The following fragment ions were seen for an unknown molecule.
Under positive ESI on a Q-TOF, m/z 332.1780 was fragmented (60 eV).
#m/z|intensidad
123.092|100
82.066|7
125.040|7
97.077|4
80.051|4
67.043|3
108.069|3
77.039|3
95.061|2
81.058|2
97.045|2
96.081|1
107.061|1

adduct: [M+H]+
formula: C18H22FN3O2
rdbe: 9
groups: amide, benzene ring, pyrazole, aryl fluoride
smiles: Cc1n[nH]c(C)c1C(C)CC(=O)N1CCOc2c(F)cccc2C1
